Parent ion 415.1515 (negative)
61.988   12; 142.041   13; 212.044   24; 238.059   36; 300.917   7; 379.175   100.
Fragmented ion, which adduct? [M+Cl]-. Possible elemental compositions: C19H23F3N4O (-0.8 ppm), C10H26F2N6O7 (-2.6 ppm), C16H32N2O4S2 (+4.6 ppm); 34 CHNOPSFCl formulas within 5 ppm. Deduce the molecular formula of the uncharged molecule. C19H23F3N4O. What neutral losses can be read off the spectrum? ClH (hydrogen chloride) to 379.175. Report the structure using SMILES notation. FC(F)(F)c1nc(NC2CCN(CC3CCCO3)CC2)c2ccccc2n1. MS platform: Orbitrap ID-X, MSn scans merged into one pseudo-MS2. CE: NCE 15/20/40/60 merged.
